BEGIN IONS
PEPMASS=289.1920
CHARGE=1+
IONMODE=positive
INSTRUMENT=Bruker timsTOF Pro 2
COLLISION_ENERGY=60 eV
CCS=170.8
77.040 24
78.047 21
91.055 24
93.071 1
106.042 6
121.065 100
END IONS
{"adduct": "[M+H]+", "neutral_mass": "288.1838", "candidate_formulas": "C14H25FN2O3 (-0.7 ppm), C15H29O3P (-2.5 ppm), C17H24N2O2 (+3.3 ppm), C10H21FN8O (+8.6 ppm); 11 CHNOPSFCl formulas within 10 ppm", "formula": "C17H24N2O2", "precursor_ion": "C17H25N2O2+", "smiles": "COc1ccc(CN(C)C(=O)NCC2CC=CCC2)cc1"}
